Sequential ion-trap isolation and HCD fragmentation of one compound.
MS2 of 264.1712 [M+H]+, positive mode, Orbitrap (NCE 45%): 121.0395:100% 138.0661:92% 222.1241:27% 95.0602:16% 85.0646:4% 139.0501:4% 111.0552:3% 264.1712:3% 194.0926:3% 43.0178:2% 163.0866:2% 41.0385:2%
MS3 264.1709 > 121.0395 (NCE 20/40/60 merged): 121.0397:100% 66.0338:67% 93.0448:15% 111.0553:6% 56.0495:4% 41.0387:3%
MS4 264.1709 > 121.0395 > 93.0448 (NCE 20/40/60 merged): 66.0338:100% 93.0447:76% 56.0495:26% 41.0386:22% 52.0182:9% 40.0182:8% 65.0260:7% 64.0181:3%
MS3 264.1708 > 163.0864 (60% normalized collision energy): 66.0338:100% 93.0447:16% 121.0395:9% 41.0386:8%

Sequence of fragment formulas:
C14H22N3O2+ -(C8H17NO)-> C6H5N2O+ -(CO)-> C5H5N2+
C14H22N3O2+ -(C5H11NO)-> C9H11N2O+
1. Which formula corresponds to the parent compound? C14H21N3O2
2. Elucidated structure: CC(C)Nc1ccc(C(=O)NC2(C)CCOC2)cn1
